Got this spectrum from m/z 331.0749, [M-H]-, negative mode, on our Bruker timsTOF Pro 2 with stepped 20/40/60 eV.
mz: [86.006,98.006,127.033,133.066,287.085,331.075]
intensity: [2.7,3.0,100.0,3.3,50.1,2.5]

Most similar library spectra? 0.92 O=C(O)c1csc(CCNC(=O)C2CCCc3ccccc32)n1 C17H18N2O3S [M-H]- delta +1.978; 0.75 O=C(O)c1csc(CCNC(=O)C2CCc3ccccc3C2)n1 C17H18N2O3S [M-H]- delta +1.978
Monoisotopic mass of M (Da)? 332.0831
Elemental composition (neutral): C16H16N2O4S
Best-matching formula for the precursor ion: C16H15N2O4S-
Structural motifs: carboxylic acid, amide, benzene ring, thiazole
Assigned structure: c1cccc2c1C(C(=O)NCCc1nc(C(=O)O)cs1)CCO2
Any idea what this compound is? 2-{2-[(3,4-dihydro-2H-1-benzopyran-4-yl)formamido]ethyl}-1,3-thiazole-4-carboxylic acid
